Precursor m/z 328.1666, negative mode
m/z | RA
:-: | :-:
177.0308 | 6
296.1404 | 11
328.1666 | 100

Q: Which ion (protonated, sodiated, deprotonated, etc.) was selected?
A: [M-H]-
Q: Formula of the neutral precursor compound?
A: C18H23N3O3
Q: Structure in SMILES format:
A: COc1ccc(C(N)=O)cc1NC(=O)C(CC(C)C)n1cccc1
Q: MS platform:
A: Orbitrap ID-X
Q: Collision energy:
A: NCE 20%
